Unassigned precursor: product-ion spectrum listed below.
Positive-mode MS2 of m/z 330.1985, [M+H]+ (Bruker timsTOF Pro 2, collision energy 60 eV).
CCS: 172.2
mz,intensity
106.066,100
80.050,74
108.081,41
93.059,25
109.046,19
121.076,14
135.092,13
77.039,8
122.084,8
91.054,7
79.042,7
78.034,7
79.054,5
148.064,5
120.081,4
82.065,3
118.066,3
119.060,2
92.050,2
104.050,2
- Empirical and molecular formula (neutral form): C19H24FN3O
- Assigned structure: CC(c1cccnc1)N(C)C(=O)NCC(C)(C)c1ccc(F)cc1
